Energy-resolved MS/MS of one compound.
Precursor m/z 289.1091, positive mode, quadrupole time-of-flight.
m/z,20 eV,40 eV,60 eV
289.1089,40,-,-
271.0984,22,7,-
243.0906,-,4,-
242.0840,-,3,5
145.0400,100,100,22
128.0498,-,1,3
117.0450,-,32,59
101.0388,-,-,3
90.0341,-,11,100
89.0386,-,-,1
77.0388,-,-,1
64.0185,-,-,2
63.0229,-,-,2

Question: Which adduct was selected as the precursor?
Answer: [M+H]+
Question: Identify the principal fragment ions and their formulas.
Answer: 271.0984 C17H11N4+; 145.0400 C8H5N2O+; 117.0450 C7H5N2+
Question: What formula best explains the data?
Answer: C17H12N4O
Question: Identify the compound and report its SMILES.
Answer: O=C(Nc1cccc2cccnc12)c1cccc2cn[nH]c12
